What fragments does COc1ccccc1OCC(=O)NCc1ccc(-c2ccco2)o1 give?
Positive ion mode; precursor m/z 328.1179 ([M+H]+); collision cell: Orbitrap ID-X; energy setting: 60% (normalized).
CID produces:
65.0383:39[C5H5+] 91.0539:306[C7H7+] 95.0124:96 119.0488:68[C8H7O+] 147.0437:999[C9H7O2+]
